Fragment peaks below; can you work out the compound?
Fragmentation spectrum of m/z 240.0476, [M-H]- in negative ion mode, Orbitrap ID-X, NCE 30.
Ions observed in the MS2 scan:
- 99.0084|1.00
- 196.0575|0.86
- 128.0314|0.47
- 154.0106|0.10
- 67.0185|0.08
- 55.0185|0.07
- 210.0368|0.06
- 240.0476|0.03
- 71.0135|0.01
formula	C11H9F2NO3
smiles	O=C1CC(C(=O)O)CN1c1cc(F)cc(F)c1
name	1-(3,5-difluorophenyl)-5-oxopyrrolidine-3-carboxylic acid
